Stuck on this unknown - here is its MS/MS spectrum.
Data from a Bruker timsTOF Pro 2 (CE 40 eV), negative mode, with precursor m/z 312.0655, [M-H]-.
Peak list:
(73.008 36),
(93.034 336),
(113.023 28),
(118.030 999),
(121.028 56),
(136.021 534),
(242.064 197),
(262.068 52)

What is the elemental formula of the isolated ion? C15H10F4NO2-. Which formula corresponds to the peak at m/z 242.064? C14H9FNO2-. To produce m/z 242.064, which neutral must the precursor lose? CHF3. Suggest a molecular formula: C15H11F4NO2. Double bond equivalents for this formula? 9. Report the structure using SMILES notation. C(NC(=O)c1ccccc1OC(F)F)c1ccc(F)cc1F. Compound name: 2-(difluoromethoxy)-N-[(2,4-difluorophenyl)methyl]benzamide.
